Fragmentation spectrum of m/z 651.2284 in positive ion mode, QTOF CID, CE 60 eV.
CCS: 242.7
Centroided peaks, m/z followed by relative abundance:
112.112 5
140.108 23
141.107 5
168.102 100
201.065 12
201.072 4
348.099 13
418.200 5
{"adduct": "[2M+H]+", "neutral_mass": "325.1096", "precursor_ion": "C28H39N6O8S2+", "fragments": "168.102 C9H14NO2+, 140.108 C8H14NO+, 112.112 C7H14N+", "formula": "C14H19N3O4S", "rdbe": "7", "groups": "carboxylic acid; amide; lactam; thiazole", "smiles": "O=C(O)Cc1csc(NC(=O)CN2CCCCCCC2=O)n1", "name": "2-{2-[2-(2-oxoazocan-1-yl)acetamido]-1,3-thiazol-4-yl}acetic acid"}
